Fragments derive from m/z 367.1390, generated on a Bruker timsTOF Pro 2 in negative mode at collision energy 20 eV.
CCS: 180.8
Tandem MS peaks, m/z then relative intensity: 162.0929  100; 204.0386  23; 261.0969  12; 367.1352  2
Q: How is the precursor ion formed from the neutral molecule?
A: [M-H]-
Q: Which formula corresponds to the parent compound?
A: C17H19F3N4O2
Q: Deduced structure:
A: CC1CN(C(=O)NCc2cn(C)nc2C(F)(F)F)Cc2ccccc2O1
